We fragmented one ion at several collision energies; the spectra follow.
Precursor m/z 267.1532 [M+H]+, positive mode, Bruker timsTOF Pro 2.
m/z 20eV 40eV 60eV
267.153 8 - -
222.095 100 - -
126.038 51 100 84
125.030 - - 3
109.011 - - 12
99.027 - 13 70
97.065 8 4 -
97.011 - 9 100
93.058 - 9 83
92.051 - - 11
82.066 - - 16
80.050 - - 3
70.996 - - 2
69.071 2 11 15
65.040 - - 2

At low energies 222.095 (C12H16NOS+) dominates the spectrum; 97.011 (C5H5S+) does so at high energies.
{"fragments": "222.095 C12H16NOS+; 126.038 C6H8NS+; 109.011 C6H5S+; 99.027 C5H7S+; 97.011 C5H5S+; 93.058 C6H7N+; 92.051 C6H6N+; 82.066 C5H8N+", "formula": "C14H22N2OS", "smiles": "CN(C)C(CNC(=O)C1CCCC1)c1ccsc1"}
